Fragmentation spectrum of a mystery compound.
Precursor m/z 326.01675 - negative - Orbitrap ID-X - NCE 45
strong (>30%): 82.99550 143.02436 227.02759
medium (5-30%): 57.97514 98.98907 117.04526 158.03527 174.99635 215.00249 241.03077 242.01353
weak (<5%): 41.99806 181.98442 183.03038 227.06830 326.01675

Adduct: [M-H]-
Fragments: 242.01353 C10H4N5OS-, 82.99550 C4H3S-, 41.99806 CNO-
Formula: C14H9N5OS2
Groups: amide, benzene ring, thiophene
Smiles: C(=O)(Nc1ccc(-c2nn3cnnc3s2)cc1)c1cccs1
